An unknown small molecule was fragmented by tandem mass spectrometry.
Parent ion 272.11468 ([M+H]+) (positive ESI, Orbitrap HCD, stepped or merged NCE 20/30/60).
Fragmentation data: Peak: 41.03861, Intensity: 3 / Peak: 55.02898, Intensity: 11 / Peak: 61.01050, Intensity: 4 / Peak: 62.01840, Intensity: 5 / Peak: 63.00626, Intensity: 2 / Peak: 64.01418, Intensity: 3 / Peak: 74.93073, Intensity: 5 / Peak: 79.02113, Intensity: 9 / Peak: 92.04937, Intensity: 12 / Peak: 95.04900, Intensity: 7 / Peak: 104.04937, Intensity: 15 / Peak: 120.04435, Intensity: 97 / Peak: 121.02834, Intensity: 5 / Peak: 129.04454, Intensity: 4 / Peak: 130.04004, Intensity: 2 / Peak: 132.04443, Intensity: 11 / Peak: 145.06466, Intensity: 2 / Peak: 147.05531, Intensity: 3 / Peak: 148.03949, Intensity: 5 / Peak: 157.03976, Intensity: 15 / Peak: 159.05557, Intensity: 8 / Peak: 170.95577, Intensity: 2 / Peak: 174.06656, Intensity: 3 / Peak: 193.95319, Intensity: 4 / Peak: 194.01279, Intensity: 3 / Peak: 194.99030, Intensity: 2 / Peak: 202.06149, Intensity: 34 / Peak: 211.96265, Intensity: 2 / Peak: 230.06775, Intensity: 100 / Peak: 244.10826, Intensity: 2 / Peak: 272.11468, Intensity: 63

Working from [M+H]+: M = 272.11468 - 1.0073 = 271.1074 Da.
There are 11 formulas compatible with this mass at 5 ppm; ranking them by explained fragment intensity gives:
C13H13N5O2 +1.8 ppm, 88%
C13H21NOS2 +3.5 ppm, 66%
C10H14FN5O3 -2.4 ppm, 46%
C11H18N3O3P -4.3 ppm, 46%
We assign C13H13N5O2, which fits the MS/MS peaks best (+1.8 ppm; RDBE = 10).
Consistent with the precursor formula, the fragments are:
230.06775 C10H8N5O2+, loss of propene (C3H6)
95.04900 C6H7O+, loss of C7H7N5O
These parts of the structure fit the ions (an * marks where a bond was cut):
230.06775 *Oc1ccccc1-c1nc2[nH][nH]nc-2c(=O)n1
95.04900 *Oc1ccccc1*
Class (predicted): Organoheterocyclic compounds > Triazolopyrimidines
Answer: Zaprinast; C13H13N5O2; c1cccc(-c2nc3[nH][nH]nc-3c(=O)n2)c1OCCC
